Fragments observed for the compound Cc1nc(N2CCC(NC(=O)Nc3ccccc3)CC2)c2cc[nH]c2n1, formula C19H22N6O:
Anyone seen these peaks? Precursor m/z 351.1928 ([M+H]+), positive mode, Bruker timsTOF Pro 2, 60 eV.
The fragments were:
91.029: 0.04; 92.037: 0.05 = C5H4N2+; 105.045: 0.08 = C6H5N2+; 107.061: 0.04 = C6H7N2+;
132.056: 0.98 = C7H6N3+; 148.076: 0.06 = C9H10NO+; 161.083: 1.00 = C8H9N4+; 163.062: 0.04;
173.083: 0.06 = C9H9N4+; 187.098: 0.27 = C10H11N4+; 215.130: 0.15 = C12H15N4+; 258.135: 0.16 = C13H16N5O+
Collision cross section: 186.7
